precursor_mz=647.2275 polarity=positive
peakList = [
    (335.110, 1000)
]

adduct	[2M+Na]+
formula	C14H15F3N4O
precursor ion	C28H30F6N8NaO2+
instrument	Bruker timsTOF Pro 2
collision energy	20/40/60 eV combined
ccs	234.0
